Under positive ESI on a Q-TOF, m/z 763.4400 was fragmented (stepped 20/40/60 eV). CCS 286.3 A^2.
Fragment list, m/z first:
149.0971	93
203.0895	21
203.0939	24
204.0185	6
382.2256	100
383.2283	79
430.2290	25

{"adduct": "[2M+H]+", "formula": "C21H27N5O2", "fragments": "382.2256 C21H28N5O2+, 203.0939 C10H11N4O+, 149.0971 C10H13O+", "groups": "amide; methoxy; benzene ring; pyrazole", "smiles": "COc1c(C)cc(CN(C)C(=O)c2cc(-c3c(C)nn(C)c3C)n[nH]2)cc1C"}
